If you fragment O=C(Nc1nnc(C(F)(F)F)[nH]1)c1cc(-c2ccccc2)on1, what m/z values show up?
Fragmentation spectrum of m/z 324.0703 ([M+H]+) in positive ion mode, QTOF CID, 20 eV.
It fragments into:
[105.0344 [8] 146.0607 [34] 159.0120 [4] 172.0401 [36](C10H6NO2+) 179.0181 [43](C4H2F3N4O+) 190.0509 [4] 306.0607 [4](C13H7F3N5O+) 324.0708 [100](C13H9F3N5O2+)]
